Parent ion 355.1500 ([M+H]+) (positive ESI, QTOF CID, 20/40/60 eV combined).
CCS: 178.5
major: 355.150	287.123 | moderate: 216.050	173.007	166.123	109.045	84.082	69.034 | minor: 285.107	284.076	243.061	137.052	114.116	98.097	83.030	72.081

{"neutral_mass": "354.1413", "precursor_ion": "C17H24FN2O3S+", "formula": "C17H23FN2O3S", "rdbe": "7", "smiles": "C1N(C(=O)C2CC2)CCN(S(=O)(=O)c2c(C)cccc2F)C1(C)C", "name": "4-cyclopropanecarbonyl-1-(2-fluoro-6-methylbenzenesulfonyl)-2,2-dimethylpiperazine"}
